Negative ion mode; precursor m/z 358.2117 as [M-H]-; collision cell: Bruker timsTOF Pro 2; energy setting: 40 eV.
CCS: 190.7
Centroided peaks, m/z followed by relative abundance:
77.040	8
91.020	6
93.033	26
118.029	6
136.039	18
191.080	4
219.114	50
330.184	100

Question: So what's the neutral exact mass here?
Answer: 359.2209
Question: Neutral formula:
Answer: C20H29N3O3
Question: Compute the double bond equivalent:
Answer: 8
Question: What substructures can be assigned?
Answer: amide, tertiary amine, benzene ring, pyrrolidine
Question: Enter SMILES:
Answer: CCOc1ccccc1C(=O)NCC1(NC(=O)C2CCN(C)C2)CCC1
Question: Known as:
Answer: N-(1-{[(2-ethoxyphenyl)formamido]methyl}cyclobutyl)-1-methylpyrrolidine-3-carboxamide
